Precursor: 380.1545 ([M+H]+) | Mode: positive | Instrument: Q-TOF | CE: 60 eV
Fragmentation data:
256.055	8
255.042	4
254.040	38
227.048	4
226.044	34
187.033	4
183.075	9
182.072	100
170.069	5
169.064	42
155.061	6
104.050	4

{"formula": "C20H21N5OS", "groups": "amide; tertiary amine; benzene ring; pyrrolidine; pyrazole; thiazole", "name": "4-[(3aR,6aS)-5-methyl-octahydropyrrolo[3,4-c]pyrrole-2-carbonyl]-2-(1-phenyl-1H-pyrazol-4-yl)-1,3-thiazole", "smiles": "n1(-c2ccccc2)cc(-c2nc(C(=O)N3CC4CN(C)CC4C3)cs2)cn1"}
